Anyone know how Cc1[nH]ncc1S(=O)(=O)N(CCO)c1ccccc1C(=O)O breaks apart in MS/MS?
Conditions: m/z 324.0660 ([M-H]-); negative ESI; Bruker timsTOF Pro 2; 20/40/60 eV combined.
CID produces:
Peak	mass/charge	INTENSITY	Ion
1	324.068	245	C13H14N3O5S-
2	280.077	1000	C12H14N3O3S-
3	244.110	72
4	236.051	301	C10H10N3O2S-
5	186.034	23	C6H8N3O2S-
6	180.067	73	C9H10NO3-
7	161.003	63
8	144.000	810	C4H4N2O2S-
9	134.061	66	C8H8NO-
10	96.033	76
11	81.046	163	C4H5N2-
12	80.038	229	C4H4N2-
